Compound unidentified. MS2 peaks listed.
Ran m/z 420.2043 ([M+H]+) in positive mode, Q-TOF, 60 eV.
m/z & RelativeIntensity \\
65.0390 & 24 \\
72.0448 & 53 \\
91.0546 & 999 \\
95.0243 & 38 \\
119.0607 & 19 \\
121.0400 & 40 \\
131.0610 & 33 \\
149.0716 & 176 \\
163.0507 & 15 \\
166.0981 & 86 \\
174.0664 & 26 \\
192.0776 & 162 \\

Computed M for [M+H]+: 420.2043 - 1.0073 = 419.1970
For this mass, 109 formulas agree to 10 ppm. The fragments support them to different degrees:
C20H26FN5O4 +0.3 ppm, 100%
C21H30N3O4P -0.9 ppm, 100%
C22H30ClN3O3 -1.3 ppm, 100%
C23H25N5O3 +3.1 ppm, 100%
Coverage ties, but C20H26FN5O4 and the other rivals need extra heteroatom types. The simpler C23H25N5O3 is right (+3.1 ppm; RDBE 14).
Which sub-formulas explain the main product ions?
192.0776 C9H10N3O2+, loss of C14H16N2O
166.0981 C8H12N3O+, loss of C15H14N2O2
149.0716 C8H9N2O+, loss of C15H17N3O2
131.0610 C8H7N2+, loss of C15H19N3O3
121.0400 C6H5N2O+, loss of C17H21N3O2
95.0243 C4H3N2O+, loss of C19H23N3O2
91.0546 C7H7+, loss of C16H19N5O3; benzyl/tropylium
72.0448 C3H6NO+, loss of C20H20N4O2
Our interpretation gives 2-[(2S,3S)-2-(1-benzyl-1H-pyrazol-5-yl)oxolane-3-amido]-N,N-dimethylpyridine-4-carboxamide (C23H25N5O3): CN(C)C(=O)c1ccnc(NC(=O)C2CCOC2c2ccnn2Cc2ccccc2)c1
